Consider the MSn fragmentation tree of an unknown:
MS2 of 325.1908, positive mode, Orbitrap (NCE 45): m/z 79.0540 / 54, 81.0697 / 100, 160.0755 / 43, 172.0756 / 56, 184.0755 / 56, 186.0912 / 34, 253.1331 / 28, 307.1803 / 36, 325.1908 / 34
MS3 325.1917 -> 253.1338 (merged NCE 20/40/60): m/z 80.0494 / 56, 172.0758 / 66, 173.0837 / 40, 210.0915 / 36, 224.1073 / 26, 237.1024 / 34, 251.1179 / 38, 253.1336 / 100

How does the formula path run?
C20H25N2O2+ -(C4H8O)-> C16H17N2O+
Adduct	[M+H]+
Formula	C20H24N2O2
Class	Alkaloids and derivatives / Cinchona alkaloids
Smiles	C=CC1CN2CCC1CC2C(O)c1ccnc2ccc(OC)cc12
